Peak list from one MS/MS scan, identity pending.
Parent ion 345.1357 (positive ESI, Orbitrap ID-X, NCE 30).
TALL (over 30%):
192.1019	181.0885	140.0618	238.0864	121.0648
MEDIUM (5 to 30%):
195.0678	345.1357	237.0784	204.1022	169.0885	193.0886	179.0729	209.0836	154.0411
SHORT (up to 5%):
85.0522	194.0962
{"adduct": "[M+H]+", "formula": "C17H17FN4O3", "smiles": "c1nc(N2CCN(C(=O)COc3ccccc3C)CC2=O)ncc1F", "name": "1-(5-Fluoropyrimidin-2-yl)-4-[2-(2-methylphenoxy)acetyl]piperazin-2-one"}
